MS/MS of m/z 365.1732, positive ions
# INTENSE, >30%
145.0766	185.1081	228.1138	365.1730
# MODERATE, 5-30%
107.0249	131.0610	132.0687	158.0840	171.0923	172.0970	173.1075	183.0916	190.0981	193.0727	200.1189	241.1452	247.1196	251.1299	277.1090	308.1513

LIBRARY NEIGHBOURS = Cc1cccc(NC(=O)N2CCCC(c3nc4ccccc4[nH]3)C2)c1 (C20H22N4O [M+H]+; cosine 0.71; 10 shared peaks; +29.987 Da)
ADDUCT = [M+H]+
FORMULA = C19H20N6O2
FRAGMENTS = 308.1513 C17H18N5O+, 185.1081 C12H13N2+, 145.0766 C9H9N2+
SMILES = c1cccc2[nH]c(C3CCCN(c4c(C#N)c(=O)n(C)c(=O)n4C)C3)nc12
INSTRUMENT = Bruker timsTOF Pro 2
COLLISION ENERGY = 40 eV
CCS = 189.6
